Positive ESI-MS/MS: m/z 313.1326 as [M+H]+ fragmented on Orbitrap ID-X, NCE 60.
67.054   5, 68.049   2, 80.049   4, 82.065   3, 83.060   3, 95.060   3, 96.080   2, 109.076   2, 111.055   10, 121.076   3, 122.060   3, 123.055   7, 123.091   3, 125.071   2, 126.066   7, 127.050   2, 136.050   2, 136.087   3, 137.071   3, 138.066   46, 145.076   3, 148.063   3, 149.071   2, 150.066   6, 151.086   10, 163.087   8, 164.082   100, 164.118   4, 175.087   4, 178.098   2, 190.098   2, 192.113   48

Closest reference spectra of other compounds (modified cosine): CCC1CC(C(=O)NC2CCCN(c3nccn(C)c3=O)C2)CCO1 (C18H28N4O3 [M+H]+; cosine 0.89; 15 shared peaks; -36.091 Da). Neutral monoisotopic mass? 312.1256. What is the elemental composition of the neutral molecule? C13H20N4O3S. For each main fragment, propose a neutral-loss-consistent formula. 192.113 C10H14N3O+, 164.082 C8H10N3O+, 138.066 C6H8N3O+. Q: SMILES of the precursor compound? C1(NS(=O)(=O)C2CC2)CCCN(c2nccn(C)c2=O)C1.
